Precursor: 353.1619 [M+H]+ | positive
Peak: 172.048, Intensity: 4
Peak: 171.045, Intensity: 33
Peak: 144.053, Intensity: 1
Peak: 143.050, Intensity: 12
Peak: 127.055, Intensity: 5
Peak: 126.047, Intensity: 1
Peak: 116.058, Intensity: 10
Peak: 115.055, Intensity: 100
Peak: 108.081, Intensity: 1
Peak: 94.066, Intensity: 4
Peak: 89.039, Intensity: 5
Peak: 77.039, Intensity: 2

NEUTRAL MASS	352.1535
CANDIDATE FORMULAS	C16H21FN4O4 (-0.2 ppm), C12H26ClN6O2P (+0.8 ppm), C19H20N4O3 (+3.1 ppm), C16H24ClF3N2O (+4.8 ppm); 56 CHNOPSFCl formulas within 10 ppm
FORMULA	C19H20N4O3
FRAGMENTS	171.045 C11H7O2+, 143.050 C10H7O+, 127.055 C10H7+, 115.055 C9H7+, 94.066 C6H8N+
RDBE	12
GROUPS	amide, methoxy, benzene ring, pyrrolidine, furan
SMILES	COC1CN(C(=O)c2occc2-c2ccccc2)CC1c1cn(C)nn1
INSTRUMENT	Bruker timsTOF Pro 2
COLLISION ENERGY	60 eV
CCS	182.9
